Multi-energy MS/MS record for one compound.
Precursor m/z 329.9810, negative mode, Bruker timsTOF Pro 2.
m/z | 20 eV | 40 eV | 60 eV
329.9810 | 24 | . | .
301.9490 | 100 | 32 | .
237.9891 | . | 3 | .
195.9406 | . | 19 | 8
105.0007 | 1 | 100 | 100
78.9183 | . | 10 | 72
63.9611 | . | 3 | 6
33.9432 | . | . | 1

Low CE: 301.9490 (C10H9BrNO3S-) most intense. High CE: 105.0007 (C3H5O2S-) most intense.
ADDUCT: [M-H]-
FRAGMENTS: 301.9490 C10H9BrNO3S-; 195.9406 C7H3BrNO-; 105.0007 C3H5O2S-; 78.9183 Br-
FORMULA: C12H14BrNO3S
SMILES: O=S(=O)(NC1CCOc2c(Br)cccc21)C1CC1
